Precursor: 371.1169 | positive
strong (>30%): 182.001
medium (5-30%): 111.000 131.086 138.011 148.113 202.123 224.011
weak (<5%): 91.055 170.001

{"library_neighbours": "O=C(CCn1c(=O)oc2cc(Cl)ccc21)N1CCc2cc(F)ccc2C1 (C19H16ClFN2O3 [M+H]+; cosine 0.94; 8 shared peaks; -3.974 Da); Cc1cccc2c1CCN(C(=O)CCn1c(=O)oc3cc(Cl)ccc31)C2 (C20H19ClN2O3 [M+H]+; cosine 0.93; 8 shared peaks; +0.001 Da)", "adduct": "[M+H]+", "formula": "C20H19ClN2O3", "fragments": "224.011 C10H7ClNO3+, 202.123 C13H16NO+, 182.001 C8H5ClNO2+, 170.001 C7H5ClNO2+, 148.113 C10H14N+, 138.011 C7H5ClN+, 131.086 C10H11+", "smiles": "CC1Cc2ccccc2CN1C(=O)CCn1c(=O)oc2cc(Cl)ccc21", "instrument": "Bruker timsTOF Pro 2", "collision_energy": "40 eV", "ccs": "190.4"}
